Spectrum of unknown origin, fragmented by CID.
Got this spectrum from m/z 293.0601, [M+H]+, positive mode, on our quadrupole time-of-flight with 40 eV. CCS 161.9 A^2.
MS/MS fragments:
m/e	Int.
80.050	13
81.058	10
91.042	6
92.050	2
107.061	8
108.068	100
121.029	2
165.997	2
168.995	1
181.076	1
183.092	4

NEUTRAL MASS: 292.0518
PRECURSOR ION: C13H13N2O4S+
FORMULA: C13H12N2O4S
RDBE: 9
SMILES: Cc1cccnc1NS(=O)(=O)c1cccc(C(=O)O)c1
